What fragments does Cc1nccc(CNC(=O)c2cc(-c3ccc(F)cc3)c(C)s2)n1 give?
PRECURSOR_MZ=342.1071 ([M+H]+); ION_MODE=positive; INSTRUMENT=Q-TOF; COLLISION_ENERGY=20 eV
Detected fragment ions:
123.080 10
150.066 4
219.028 100
221.026 6
297.086 6
324.097 26
342.108 60
CCS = 187.0
